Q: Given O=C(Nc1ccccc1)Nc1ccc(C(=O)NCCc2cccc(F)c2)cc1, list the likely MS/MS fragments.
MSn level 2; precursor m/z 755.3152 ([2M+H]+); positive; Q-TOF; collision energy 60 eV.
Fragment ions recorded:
92.049:2[C6H6N+] 94.066:5[C6H8N+] 120.045:52[C7H6NO+] 123.061:5[C8H8F+] 146.024:50[C8H4NO2+] 213.103:10[C13H13N2O+] 239.082:100[C14H11N2O2+] 285.103:24[C16H14FN2O2+]
Ion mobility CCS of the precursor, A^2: 276.7
